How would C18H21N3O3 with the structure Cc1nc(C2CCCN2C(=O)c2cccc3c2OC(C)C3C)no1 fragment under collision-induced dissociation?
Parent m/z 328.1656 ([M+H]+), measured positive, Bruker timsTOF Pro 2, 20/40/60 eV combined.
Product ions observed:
```
175.076;100 C11H11O2+
133.029;34 C8H5O2+
328.167;8 C18H22N3O3+
105.034;6 C7H5O+
91.055;3 C7H7+
147.044;3 C9H7O2+
```
